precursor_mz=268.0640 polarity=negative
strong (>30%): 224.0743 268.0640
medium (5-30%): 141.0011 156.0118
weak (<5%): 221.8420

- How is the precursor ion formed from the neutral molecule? [M-H]-
- Anyone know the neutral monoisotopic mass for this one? 269.0722
- Molecular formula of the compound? C12H15NO4S
- So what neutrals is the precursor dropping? CO2 (carbon dioxide) to 224.0743
- Report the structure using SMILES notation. O=C(O)C1CCN(S(=O)(=O)c2ccccc2)CC1
- Instrument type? Orbitrap ID-X
- Which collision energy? NCE 20%
